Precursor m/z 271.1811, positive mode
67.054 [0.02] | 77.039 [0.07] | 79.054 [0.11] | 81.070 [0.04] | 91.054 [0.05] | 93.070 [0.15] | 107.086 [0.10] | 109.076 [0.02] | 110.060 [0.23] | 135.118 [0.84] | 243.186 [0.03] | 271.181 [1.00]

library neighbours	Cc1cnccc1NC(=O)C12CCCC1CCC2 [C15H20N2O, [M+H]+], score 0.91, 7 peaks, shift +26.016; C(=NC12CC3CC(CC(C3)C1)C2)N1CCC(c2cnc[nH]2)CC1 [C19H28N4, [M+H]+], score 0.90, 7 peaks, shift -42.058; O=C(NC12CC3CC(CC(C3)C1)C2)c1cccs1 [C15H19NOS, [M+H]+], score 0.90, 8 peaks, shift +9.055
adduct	[M+H]+
formula	C17H22N2O
precursor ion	C17H23N2O+
fragments	135.118 C10H15+; 93.070 C7H9+; 79.054 C6H7+
smiles	Cc1cnccc1NC(=O)C12CC3CC(CC(C3)C1)C2
instrument	Bruker timsTOF Pro 2
collision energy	20/40/60 eV combined
ccs	170.1
